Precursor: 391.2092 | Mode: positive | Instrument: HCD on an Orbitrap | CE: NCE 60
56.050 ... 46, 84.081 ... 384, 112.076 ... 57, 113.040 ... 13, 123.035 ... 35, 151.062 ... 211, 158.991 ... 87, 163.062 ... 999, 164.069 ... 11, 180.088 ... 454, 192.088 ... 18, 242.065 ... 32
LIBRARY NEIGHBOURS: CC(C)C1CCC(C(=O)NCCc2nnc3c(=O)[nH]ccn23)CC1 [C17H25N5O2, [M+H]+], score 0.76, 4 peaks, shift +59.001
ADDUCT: [M+H]+
FORMULA: C18H26N6O4
FRAGMENTS: 180.088 C7H10N5O+; 163.062 C7H7N4O+; 84.081 C5H10N+
DIAGNOSTIC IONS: 84.081 = tetrahydropyridinium (piperidine type)
GROUPS: amide; methoxy; carbamate; piperidine
SMILES: COc1ccc2nnc(CNC(=O)C3CCCN(C(=O)OC(C)(C)C)C3)n2n1
